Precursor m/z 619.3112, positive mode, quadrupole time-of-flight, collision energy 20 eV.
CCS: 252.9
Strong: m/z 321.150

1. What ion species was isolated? [2M+Na]+
2. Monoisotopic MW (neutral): 298.1605
3. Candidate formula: C14H20F2N4O
4. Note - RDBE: 6
